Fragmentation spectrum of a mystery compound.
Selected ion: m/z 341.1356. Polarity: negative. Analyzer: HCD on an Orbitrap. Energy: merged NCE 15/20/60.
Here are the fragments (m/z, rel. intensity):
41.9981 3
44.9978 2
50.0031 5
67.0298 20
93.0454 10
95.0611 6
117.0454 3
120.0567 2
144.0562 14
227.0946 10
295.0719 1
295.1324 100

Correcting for [M+HCOO]-, the parent compound comes out at 341.1356 - 44.9982 = 296.1374 Da.
How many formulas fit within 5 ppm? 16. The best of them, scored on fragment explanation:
C10H16F4N6 +0.5 ppm, 33%
C14H20N2O5 +0.6 ppm, 27%
C12H22F2N2O2S +1.3 ppm, 32%
C15H16N6O -3.9 ppm, 42%
C7H18ClFN10 -4.9 ppm, 32%
Result: C15H16N6O explains the most MS/MS signal at -3.9 ppm, RDBE 11.
MS2 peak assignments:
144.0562 C8H6N3-, loss of C8H11N3O3
95.0611 C5H7N2-, loss of C11H10N4O3
93.0454 C5H5N2-, loss of C11H12N4O3
67.0298 C3H3N2-, loss of C13H14N4O3
50.0031 C3N-, loss of C13H17N5O3
Structural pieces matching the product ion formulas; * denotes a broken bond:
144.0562 *c1cccnc1-n1ccnc1
95.0611 *c1cc(CC)[nH]n1
93.0454 *c1cc(CC)[nH]n1
67.0298 *n1ccnc1
This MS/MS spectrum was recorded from n1cccc(CNC(=O)c2cc(CC)[nH]n2)c1-n1ccnc1, which has the formula C15H16N6O.
